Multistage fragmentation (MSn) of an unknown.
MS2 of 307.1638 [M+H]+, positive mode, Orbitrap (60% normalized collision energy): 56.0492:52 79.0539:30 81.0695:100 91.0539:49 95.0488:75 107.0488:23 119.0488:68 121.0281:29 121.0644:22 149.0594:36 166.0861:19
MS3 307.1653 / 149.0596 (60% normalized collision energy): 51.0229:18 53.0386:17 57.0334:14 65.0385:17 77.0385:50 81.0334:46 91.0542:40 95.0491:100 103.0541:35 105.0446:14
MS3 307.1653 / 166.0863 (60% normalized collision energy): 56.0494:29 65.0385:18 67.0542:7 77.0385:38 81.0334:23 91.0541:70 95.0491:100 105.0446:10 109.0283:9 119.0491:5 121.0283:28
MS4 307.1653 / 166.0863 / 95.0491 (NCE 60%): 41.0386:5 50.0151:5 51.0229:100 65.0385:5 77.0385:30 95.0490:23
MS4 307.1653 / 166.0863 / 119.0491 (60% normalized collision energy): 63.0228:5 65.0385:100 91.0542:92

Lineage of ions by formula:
C16H23N2O4+, minus C7H14N2O2 gives C9H9O2+
C16H23N2O4+, minus C7H11NO2 gives C9H12NO2+, minus C3H5NO gives C6H7O+
C16H23N2O4+, minus C7H11NO2 gives C9H12NO2+, minus CH5NO gives C8H7O+
{"formula": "C16H22N2O4", "smiles": "O=C(NCC1COc2ccccc2O1)NC1CCC(O)CC1"}
